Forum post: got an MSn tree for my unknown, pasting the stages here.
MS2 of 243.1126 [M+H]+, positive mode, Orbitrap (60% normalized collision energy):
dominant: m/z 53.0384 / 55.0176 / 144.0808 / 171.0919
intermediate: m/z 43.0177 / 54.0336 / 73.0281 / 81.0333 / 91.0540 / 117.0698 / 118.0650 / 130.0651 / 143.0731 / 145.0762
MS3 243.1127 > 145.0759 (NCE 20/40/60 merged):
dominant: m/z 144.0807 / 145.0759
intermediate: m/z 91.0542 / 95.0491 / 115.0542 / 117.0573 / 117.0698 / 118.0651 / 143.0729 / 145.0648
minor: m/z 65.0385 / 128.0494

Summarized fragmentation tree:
C14H15N2O2+ -(C5H6O2)-> C9H9N2+
- Composition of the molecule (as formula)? C14H14N2O2
- Propose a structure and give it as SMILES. O=C(O)C1CCC1n1cc(-c2ccccc2)cn1
